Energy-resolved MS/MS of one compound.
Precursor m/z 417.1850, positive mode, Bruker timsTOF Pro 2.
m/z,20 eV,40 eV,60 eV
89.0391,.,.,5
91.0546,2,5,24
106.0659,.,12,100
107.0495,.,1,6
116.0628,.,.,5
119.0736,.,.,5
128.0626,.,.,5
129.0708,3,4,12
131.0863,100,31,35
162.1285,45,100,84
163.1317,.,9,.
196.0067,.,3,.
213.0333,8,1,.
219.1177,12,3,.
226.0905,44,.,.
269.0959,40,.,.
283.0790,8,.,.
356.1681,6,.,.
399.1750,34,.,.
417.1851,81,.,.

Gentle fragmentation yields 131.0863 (C10H11+) as the main ion, while stronger fragmentation makes 106.0659 (C7H8N+) the main ion.
Adduct: [M+H]+
Assign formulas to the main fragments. 399.1750 C22H27N2O3S+, 226.0905 C11H16NO2S+, 162.1285 C11H16N+, 131.0863 C10H11+, 129.0708 C10H9+, 106.0659 C7H8N+, 91.0546 C7H7+
What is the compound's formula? C22H28N2O4S
Deduced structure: O=C(NCc1ccc(S(=O)(=O)NCC(C)C)cc1)C1(O)CCc2ccccc2C1
